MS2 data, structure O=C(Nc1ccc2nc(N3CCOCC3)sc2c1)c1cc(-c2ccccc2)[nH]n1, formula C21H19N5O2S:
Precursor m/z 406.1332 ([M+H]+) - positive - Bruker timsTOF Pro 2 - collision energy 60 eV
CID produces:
over 30%: m/z 171.0560, 191.0281, 192.0597, 218.0389, 236.0857, 262.0650
5 to 30%: m/z 115.0548, 116.0507, 145.0765, 150.0254, 164.0287, 177.0126, 178.0436, 190.0442, 191.0514, 216.0227
CCS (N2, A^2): 209.6
